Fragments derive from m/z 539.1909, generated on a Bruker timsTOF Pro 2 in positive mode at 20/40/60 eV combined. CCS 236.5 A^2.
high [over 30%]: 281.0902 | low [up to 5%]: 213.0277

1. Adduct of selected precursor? [2M+Na]+
2. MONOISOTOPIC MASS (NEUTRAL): 258.1004
3. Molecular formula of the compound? C14H14N2O3
4. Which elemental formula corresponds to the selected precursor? C28H28N4NaO6+
5. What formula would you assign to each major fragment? 281.0902 C14H14N2NaO3+, 213.0277 C9H6N2NaO3+
6. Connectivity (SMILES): c1cccc2ncc(C(=O)OCCC(=C)C)c(=O)n12
